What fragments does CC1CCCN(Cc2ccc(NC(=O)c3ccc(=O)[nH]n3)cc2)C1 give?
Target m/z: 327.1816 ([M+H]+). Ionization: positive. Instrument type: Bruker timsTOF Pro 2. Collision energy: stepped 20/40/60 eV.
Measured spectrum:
strong (>30%): 106.065 [C7H8N+] 123.020 [C5H3N2O2+] 228.078
medium (5-30%): 95.014 95.025 [C4H3N2O+] 100.109 107.048
weak (<5%): 122.035 [C5H4N3O+] 229.087 230.083
Ion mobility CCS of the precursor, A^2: 189.1
